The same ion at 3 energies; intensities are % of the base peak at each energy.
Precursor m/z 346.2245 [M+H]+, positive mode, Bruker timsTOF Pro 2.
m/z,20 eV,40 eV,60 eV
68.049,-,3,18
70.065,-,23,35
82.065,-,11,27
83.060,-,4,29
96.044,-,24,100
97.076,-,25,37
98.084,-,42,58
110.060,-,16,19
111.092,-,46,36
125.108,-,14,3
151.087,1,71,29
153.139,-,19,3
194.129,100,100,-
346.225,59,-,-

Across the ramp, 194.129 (C10H16N3O+) is the base peak at the low end and 96.044 (C5H6NO+) at the high end.
Question: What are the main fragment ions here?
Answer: 194.129 C10H16N3O+, 153.139 C9H17N2+, 151.087 C8H11N2O+, 125.108 C7H13N2+, 111.092 C6H11N2+, 110.060 C6H8NO+, 98.084 C5H10N2+, 97.076 C5H9N2+
Question: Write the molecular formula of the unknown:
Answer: C18H27N5O2
Question: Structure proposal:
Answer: Cc1cc(CN2CCN(CC3CCOC3c3ccnn3C)CC2)on1
Question: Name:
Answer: 1-[(3-methyl-1,2-oxazol-5-yl)methyl]-4-{[(2R,3S)-2-(1-methyl-1H-pyrazol-5-yl)oxolan-3-yl]methyl}piperazine
